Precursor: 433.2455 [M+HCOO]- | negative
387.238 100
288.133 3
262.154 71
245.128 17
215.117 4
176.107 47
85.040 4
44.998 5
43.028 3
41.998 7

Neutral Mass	388.2474
Candidate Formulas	C21H32N4O3 (-0.4 ppm), C14H32N10OS (-2.1 ppm), C21H35ClF2N2 (+4.2 ppm); 18 CHNOPSFCl formulas within 5 ppm
Formula	C21H32N4O3
Fragments	176.107 C9H12N4-; 41.998 CNO-
Rdbe	8
Smiles	CC(C)(C)C(=O)Nc1ccc(C(=O)NCCNC(=O)NC2CCCCC2)cc1
Instrument	Orbitrap ID-X
Collision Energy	stepped or merged NCE 15/20/60
